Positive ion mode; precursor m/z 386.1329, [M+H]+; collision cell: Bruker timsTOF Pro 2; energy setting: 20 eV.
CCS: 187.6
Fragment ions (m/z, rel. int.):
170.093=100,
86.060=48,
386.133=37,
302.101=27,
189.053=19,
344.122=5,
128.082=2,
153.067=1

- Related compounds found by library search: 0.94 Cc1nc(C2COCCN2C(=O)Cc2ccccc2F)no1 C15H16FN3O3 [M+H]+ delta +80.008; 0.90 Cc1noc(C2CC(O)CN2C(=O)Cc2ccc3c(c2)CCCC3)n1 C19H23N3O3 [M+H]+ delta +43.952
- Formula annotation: C17H18F3N3O4
- How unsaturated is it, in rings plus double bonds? 9
- Proposed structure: Cc1nc(C2COCCN2C(=O)Cc2cccc(OCC(F)(F)F)c2)no1
